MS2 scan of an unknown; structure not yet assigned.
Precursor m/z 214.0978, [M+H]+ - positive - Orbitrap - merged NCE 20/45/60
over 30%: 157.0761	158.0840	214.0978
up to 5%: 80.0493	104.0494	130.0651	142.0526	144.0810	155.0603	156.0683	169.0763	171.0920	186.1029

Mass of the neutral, [M+H]+ basis: 214.0978 - 1.0073 = 213.0905 Da
5 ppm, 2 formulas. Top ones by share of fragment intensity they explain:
C12H11N3O +1.5 ppm, 100%
C9H12FN3O2 -3.9 ppm, 2%
Checked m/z 158.0840 again - fits C10H10N2+ under C12H11N3O, nothing fits under C9H12FN3O2.
Looks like C12H11N3O is the answer: fragments fit, +1.5 ppm, RDBE 9.
Assign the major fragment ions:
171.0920 C11H11N2+, loss of isocyanic acid (CHNO)
158.0840 C10H10N2+, loss of C2H2NO
157.0761 C10H9N2+, loss of C2H3NO
Substructure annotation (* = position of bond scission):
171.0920 *CCc1[nH]c(-c2ccncc2)cc1*
158.0840 *Cc1[nH]c(-c2ccncc2)cc1*
157.0761 *Cc1[nH]c(-c2ccncc2)cc1*
Verdict: O=C1NCCc2[nH]c(-c3ccncc3)cc21 (formula C12H11N3O).
